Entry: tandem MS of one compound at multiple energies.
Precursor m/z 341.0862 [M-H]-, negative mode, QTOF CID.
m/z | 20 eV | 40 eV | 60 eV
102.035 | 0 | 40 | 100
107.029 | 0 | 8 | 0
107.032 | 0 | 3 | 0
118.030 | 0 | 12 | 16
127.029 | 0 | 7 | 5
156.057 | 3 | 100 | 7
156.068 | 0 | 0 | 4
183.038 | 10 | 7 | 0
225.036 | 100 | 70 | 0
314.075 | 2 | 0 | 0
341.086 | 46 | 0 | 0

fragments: 183.038 C8H5F2N2O-; 102.035 C7H4N-
formula: C17H12F2N4O2
name: 3-[({5-[3-(difluoromethoxy)phenyl]-1,3,4-oxadiazol-2-yl}amino)methyl]benzonitrile
smiles: N#Cc1cccc(CNc2nnc(-c3cccc(OC(F)F)c3)o2)c1
